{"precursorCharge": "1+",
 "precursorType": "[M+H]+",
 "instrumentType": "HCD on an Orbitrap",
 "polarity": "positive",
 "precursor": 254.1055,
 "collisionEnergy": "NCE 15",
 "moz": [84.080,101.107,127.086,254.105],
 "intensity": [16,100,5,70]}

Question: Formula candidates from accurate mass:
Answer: C12H16ClN3O (+0.1 ppm), C7H13F2N5O3 (-1.7 ppm), C8H17FN3O3P (-3.7 ppm), C9H17ClFN3O2 (-4.4 ppm); 8 CHNOPSFCl formulas within 5 ppm
Question: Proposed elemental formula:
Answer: C12H16ClN3O
Question: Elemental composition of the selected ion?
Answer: C12H17ClN3O+
Question: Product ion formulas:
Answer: 127.086 C6H11N2O+; 101.107 C5H13N2+; 84.080 C5H10N+
Question: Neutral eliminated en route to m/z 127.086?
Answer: C6H6ClN
Question: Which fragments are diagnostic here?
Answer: 84.080 = tetrahydropyridinium (piperidine type)
Question: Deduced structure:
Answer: O=C(Nc1cccc(Cl)c1)NC1CCNCC1
